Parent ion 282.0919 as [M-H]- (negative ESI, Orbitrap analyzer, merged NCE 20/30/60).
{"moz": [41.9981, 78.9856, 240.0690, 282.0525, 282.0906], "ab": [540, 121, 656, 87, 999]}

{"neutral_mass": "283.0991", "candidate_formulas": "C12H17N3O3S (+0.4 ppm), C10H19F2N3S2 (+1.2 ppm), C12H15ClFN5 (-2.9 ppm), C9H15F2N3O5 (+4.2 ppm); 14 CHNOPSFCl formulas within 5 ppm", "formula": "C12H17N3O3S", "precursor_ion": "C12H16N3O3S-", "fragments": "78.9856 CH3O2S-; 41.9981 CNO-", "class": "Prenol lipids / Monoterpenoids", "name": "N-carbamimidoyl-3-methylsulfonyl-4-propan-2-ylbenzamide", "smiles": "CS(=O)(=O)c1cc(C(=O)N=C(N)N)ccc1C(C)C"}
